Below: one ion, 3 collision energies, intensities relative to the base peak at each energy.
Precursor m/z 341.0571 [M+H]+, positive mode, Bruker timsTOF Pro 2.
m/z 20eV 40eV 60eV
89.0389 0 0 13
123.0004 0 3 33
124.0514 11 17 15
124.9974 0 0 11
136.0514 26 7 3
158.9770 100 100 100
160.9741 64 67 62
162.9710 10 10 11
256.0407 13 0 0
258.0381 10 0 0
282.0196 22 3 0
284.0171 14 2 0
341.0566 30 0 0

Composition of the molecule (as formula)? C14H14Cl2N4O2
SMILES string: CN(Cc1ccc(Cl)cc1Cl)C(=O)C(=O)Nc1ccn(C)n1
